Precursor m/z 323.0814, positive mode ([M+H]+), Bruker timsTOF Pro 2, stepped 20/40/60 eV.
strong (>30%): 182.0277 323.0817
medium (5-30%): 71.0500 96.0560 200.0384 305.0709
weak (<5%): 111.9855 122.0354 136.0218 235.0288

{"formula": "C13H14N4O4S", "smiles": "O=C(O)Cn1ccc(NC(=O)c2csc(C3CCCO3)n2)n1"}
